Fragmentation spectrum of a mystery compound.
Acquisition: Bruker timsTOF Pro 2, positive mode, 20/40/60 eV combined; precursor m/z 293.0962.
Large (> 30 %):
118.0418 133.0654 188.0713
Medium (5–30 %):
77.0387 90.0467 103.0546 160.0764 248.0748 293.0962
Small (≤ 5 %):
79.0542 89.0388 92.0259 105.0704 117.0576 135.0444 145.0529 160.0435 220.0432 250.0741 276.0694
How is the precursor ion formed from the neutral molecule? [M+H]+
Suggest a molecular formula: C14H16N2O3S
Structure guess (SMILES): COc1ccc(-c2nc(CSC(C)C(N)=O)co2)cc1
Compound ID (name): 2-({[2-(4-methoxyphenyl)-1,3-oxazol-4-yl]methyl}sulfanyl)propanamide
